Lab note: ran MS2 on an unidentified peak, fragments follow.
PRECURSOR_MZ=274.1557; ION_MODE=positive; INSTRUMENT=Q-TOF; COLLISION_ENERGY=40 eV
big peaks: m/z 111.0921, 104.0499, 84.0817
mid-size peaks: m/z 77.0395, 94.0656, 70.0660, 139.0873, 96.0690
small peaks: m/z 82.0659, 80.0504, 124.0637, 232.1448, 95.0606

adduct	[M+H]+
formula	C15H19N3O2
smiles	CC(=O)Nc1c(C(C)C)n(C)n(-c2ccccc2)c1=O
